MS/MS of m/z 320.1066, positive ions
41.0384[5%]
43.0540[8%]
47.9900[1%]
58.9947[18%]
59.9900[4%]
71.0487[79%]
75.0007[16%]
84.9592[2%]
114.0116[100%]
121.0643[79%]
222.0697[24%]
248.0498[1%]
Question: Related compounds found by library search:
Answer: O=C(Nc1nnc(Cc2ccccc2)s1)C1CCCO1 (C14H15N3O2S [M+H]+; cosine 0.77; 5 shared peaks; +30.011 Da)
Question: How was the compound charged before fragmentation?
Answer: [M+H]+
Question: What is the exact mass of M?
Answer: 319.0991
Question: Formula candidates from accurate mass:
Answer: C15H17N3O3S (+0.8 ppm), C11H21F3NO2PS (+3.3 ppm), C12H24ClF2NS2 (-4.2 ppm); 32 CHNOPSFCl formulas within 5 ppm
Question: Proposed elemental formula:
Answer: C15H17N3O3S
Question: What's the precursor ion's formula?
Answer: C15H18N3O3S+
Question: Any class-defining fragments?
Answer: 121.0643 = methoxybenzyl
Question: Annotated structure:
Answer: n1nc(Cc2ccc(OC)cc2)sc1NC(=O)C1CCCO1
Question: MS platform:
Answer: Orbitrap ID-X
Question: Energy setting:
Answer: 60% (normalized)
